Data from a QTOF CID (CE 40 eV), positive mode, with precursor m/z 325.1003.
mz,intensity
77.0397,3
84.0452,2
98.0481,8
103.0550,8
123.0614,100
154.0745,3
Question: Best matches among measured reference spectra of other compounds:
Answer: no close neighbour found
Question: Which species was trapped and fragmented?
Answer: [M+H]+
Question: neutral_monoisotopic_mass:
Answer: 324.0944
Question: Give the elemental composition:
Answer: C15H17FN2O3S
Question: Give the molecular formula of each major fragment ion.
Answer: 123.0614 C8H8F+; 98.0481 C4H6N2O+
Question: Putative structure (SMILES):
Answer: Cc1cc(NC(=O)C(C)S(=O)Cc2ccc(C)c(F)c2)on1
Question: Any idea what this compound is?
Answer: 2-[(3-fluoro-4-methylphenyl)methanesulfinyl]-N-(3-methyl-1,2-oxazol-5-yl)propanamide
